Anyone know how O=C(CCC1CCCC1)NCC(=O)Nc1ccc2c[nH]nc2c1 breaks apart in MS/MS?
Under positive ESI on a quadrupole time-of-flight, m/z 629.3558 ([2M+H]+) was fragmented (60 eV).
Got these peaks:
S 30-100%: 134.0719 | M 5-30%: 125.0964; 191.0935 | W 0-5%: 79.0548; 107.0603; 107.0858; 154.1230; 182.1171
